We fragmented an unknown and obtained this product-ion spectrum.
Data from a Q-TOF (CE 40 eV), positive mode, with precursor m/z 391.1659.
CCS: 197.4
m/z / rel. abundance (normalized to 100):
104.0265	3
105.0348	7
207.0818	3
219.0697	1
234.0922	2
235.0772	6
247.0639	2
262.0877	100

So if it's [M+H]+, the molecule itself is 391.1659 - 1.0073 = 390.1586 Da.
Neutral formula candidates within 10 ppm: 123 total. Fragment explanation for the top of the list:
C16H22N8O2S 0.0 ppm, 98%
C23H22N2O4 +1.7 ppm, 100%
C21H27O5P -2.5 ppm, 94%
C13H20F2N8O4 +2.7 ppm, 96%
Top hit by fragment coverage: C23H22N2O4 [+1.7 ppm, RDBE 14]
Candidate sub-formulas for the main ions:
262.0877 C17H12NO2+, loss of C6H11NO2
105.0348 C7H5O+, loss of C16H18N2O3; benzoyl
Structural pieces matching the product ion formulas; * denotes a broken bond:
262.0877 *C(=O)c1ccccc1-c1ncc(-c2ccc(C)cc2)o1
105.0348 *C(=O)c1ccccc1*
Identified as Cc1ccc(-c2cnc(-c3ccccc3C(=O)N3CCC(C(=O)O)CC3)o2)cc1 (molecular formula C23H22N2O4).
